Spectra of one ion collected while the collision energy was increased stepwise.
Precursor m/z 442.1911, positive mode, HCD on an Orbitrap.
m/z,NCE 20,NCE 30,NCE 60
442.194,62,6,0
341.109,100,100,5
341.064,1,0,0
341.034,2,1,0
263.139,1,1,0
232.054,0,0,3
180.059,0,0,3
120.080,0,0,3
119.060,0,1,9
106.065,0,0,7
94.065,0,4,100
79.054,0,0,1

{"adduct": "[M+H]+", "fragments": "94.065 C6H8N+", "formula": "C22H27N5O3S", "smiles": "COc1ccc(-n2c(Cc3cccn3C)nnc2SCC(=O)NCC2CCCO2)cc1"}
